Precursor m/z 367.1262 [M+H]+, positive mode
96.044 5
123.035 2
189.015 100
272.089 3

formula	C18H17F3N2O3
fragments	272.089 C13H13F3NO2+; 189.015 C8H4F3O2+; 96.044 C5H6NO+
name	4-({1-[4-(trifluoromethoxy)benzoyl]piperidin-3-yl}oxy)pyridine
smiles	O=C(c1ccc(OC(F)(F)F)cc1)N1CCCC(Oc2ccncc2)C1
instrument	Orbitrap ID-X
collision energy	NCE 60%
